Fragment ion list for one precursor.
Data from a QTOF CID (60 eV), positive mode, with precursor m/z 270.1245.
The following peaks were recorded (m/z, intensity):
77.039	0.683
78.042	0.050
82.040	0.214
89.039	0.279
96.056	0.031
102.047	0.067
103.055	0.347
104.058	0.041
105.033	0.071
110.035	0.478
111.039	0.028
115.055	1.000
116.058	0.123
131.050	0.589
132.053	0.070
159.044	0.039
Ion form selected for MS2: [M+H]+
Write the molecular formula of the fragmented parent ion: C15H16N3O2+
Which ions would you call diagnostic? 77.039 = phenyl
Which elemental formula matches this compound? C15H15N3O2
Connectivity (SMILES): CCn1nccc1NC(=O)C1=Cc2ccccc2OC1
Name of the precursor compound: N-(1-ethyl-1H-pyrazol-5-yl)-2H-chromene-3-carboxamide
